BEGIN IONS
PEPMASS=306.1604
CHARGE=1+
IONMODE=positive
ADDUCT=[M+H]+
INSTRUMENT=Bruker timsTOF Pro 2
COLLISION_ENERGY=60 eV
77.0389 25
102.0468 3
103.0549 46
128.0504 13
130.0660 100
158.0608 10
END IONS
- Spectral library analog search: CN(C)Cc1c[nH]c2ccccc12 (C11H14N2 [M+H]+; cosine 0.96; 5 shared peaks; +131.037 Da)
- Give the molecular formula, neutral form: C19H19N3O
- Structurally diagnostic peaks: 77.0389 = phenyl
- Which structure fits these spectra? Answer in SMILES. Cn1ccc2c(C(=O)N3CCCC3c3ccccn3)cccc21
